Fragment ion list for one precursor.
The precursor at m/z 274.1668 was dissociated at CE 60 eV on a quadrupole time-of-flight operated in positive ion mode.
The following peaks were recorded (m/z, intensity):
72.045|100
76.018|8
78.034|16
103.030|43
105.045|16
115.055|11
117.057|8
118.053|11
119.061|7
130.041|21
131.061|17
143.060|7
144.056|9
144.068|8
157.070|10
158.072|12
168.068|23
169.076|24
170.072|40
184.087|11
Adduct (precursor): [M+H]+
So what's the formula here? C14H19N5O
Putative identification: 1-[1-(2-cyanopyridin-3-yl)piperidin-3-yl]-3,3-dimethylurea
Proposed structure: CN(C)C(=O)NC1CCCN(c2cccnc2C#N)C1
